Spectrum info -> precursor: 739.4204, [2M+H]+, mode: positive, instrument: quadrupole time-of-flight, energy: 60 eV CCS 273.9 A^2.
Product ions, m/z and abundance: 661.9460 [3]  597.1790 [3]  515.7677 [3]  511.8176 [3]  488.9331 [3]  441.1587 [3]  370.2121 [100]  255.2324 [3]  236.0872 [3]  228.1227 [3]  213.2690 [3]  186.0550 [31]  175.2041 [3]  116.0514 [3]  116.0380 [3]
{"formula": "C21H27N3O3", "fragments": "370.2121 C21H28N3O3+; 186.0550 C11H8NO2+; 116.0514 C8H6N+", "smiles": "c1nc2ccccc2c(C(=O)N2CCC(N3CCCOCC3)CC2)c1OC"}
